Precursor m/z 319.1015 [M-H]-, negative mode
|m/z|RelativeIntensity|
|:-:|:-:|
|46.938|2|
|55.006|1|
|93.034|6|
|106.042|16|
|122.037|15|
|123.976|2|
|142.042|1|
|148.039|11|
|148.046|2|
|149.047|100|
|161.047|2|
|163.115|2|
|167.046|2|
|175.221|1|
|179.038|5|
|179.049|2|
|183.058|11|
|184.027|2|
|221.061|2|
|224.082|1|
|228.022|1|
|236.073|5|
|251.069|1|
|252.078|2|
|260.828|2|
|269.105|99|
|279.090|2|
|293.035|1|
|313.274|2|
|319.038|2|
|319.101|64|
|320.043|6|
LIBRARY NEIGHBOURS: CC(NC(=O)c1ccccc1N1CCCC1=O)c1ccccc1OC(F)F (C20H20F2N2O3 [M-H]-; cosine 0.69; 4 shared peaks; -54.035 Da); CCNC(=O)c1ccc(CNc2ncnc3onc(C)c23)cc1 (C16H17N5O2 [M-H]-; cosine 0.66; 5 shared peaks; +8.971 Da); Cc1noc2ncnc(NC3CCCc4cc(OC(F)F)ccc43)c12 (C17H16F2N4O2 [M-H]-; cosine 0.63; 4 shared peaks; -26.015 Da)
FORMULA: C15H14F2N4O2
FRAGMENTS: 269.105 C14H13N4O2-; 149.047 C6H5N4O-; 122.037 C5H4N3O-; 106.042 C5H4N3-; 93.034 C6H5O-
SMILES: Cc1noc2ncnc(NC(C)c3ccccc3OC(F)F)c12
INSTRUMENT: Bruker timsTOF Pro 2
COLLISION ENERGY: stepped 20/40/60 eV
CCS: 167.0
